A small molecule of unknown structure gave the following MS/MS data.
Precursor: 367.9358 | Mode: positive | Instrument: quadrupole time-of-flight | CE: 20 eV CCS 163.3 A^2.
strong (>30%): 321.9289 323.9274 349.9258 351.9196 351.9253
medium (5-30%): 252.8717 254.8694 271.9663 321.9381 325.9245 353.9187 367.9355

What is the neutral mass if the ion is [M+H]+? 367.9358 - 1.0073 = 366.9285 Da.
The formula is C11H11BrClNO4S (+1.2 ppm, RDBE 6).
Subformula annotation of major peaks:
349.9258 C11H10BrClNO3S+, loss of water (H2O)
321.9289 C10H10BrClNO2S+, loss of formic acid (or H2O + CO) (CH2O2)
252.8717 C6H3BrClO2S+, loss of C5H9NO2
Product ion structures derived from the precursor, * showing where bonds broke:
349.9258 *C(=O)C1CCN(S(=O)(=O)c2ccc(Br)cc2Cl)C1
321.9289 *C1CCN(S(=O)(=O)c2ccc(Br)cc2Cl)C1
252.8717 *S(=O)(=O)c1ccc(Br)cc1Cl
Pretty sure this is O=C(O)C1CCN(S(=O)(=O)c2ccc(Br)cc2Cl)C1 - formula checks out as C11H11BrClNO4S.
